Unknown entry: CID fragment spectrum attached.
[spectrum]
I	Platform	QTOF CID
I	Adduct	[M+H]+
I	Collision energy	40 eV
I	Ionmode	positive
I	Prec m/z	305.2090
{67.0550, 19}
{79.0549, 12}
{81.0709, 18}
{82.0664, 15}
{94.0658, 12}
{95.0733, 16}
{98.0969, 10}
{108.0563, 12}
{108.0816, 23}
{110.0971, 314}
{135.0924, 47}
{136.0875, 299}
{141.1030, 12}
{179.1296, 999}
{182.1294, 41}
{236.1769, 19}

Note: [M+H]+ assumed; M = 305.2090 - 1.0073 = 304.2017 Da.
Mass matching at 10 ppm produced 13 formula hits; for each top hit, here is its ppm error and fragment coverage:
C15H24N6O +1.9 ppm, 100%
C12H25FN6O2 -1.9 ppm, 27%
C14H28N2O5 +6.3 ppm, 78%
C17H30F2S -6.3 ppm, 56%
C15H24N6O (+1.9 ppm, RDBE 7) gives the best fit to the product ions.
Peak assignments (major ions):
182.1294 C9H16N3O+, loss of C6H9N3
179.1296 C9H15N4+, loss of C6H10N2O
136.0875 C7H10N3+, loss of C8H15N3O
135.0924 C8H11N2+, loss of C7H14N4O
110.0971 C7H12N+, loss of C8H13N5O
Substructure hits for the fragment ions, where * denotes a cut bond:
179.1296 *CN1CCCC(Cn2cncn2)C1
110.0971 *CC1CCCN(C*)C1
Formula C15H24N6O - structure n1oc(C(C)(C)C)nc1CN1CCCC(Cn2cncn2)C1.
